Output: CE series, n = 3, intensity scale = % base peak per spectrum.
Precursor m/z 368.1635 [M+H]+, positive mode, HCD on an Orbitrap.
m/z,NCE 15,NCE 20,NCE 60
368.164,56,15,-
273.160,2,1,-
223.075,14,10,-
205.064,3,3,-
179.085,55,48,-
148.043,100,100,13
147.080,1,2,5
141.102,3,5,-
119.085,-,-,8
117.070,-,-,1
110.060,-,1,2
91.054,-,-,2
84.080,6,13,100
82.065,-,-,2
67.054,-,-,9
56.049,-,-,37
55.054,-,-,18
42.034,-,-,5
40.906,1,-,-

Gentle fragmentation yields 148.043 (C5H10NO2S+) as the main ion, while stronger fragmentation makes 84.080 (C5H10N+) the main ion.
fragments	179.085 C6H15N2O2S+, 148.043 C5H10NO2S+, 84.080 C5H10N+, 56.049 C3H6N+, 55.054 C4H7+
formula	C17H25N3O4S
smiles	c12cccc(C)c1OCC(NC(=O)N1CCC(S(=O)(=O)NC)CC1)C2
